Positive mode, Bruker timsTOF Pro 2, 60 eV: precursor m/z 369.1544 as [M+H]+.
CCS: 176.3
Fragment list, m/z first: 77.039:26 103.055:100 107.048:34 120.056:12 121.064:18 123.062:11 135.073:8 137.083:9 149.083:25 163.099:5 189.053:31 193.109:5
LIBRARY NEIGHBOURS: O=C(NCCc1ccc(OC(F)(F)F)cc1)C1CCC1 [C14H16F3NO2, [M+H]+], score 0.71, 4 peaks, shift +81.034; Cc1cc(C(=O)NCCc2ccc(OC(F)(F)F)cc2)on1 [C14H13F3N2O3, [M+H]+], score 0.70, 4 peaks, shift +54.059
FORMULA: C17H19F3N4O2
DIAGNOSTIC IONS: 107.048 = hydroxybenzyl
SMILES: FC(F)(F)Oc1ccc(CCNc2ccnc(N3CCOCC3)n2)cc1
